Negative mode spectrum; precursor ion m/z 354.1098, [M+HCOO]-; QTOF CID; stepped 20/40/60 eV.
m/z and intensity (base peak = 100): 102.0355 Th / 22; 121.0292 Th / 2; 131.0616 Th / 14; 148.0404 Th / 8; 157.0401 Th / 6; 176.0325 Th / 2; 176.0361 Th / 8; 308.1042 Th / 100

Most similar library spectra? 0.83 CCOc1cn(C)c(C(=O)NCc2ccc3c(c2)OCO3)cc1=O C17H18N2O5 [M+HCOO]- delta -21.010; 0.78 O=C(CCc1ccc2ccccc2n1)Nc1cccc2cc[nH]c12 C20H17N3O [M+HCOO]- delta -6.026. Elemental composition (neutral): C17H15N3O3. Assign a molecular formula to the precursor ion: C18H16N3O5-. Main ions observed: 308.1042 C17H14N3O3-, 176.0361 C9H6NO3-, 148.0404 C8H6NO2-, 131.0616 C8H7N2-, 102.0355 C7H4N-. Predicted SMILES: N#Cc1cccc(CNC(=O)NCc2ccc3c(c2)OCO3)c1.
